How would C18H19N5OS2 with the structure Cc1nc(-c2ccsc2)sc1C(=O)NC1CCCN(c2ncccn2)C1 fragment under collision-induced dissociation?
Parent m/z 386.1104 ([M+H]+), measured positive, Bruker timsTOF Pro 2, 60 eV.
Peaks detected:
179.994; 100 / 138.967; 32 / 70.995; 29 / 134.072; 28 / 207.989; 23 / 108.056; 16 / 162.103; 12 / 181.990; 9 / 136.022; 9 / 110.006; 6 / 79.029; 5
Ion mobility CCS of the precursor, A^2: 192.2
